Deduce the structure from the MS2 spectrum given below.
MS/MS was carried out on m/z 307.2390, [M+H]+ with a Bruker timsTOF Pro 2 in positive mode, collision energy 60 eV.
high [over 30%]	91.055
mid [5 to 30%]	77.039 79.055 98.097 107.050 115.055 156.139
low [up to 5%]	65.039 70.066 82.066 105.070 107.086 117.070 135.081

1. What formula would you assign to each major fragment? 156.139 C9H18NO+; 115.055 C9H7+; 107.050 C7H7O+; 105.070 C8H9+; 98.097 C6H12N+; 91.055 C7H7+; 79.055 C6H7+; 77.039 C6H5+
2. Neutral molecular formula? C18H30N2O2
3. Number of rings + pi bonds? 5
4. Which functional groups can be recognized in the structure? alcohol; secondary amine; tertiary amine; benzene ring; piperidine
5. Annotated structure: c1ccc(OCC)c(CNCC2CCN(CC(C)O)CC2)c1
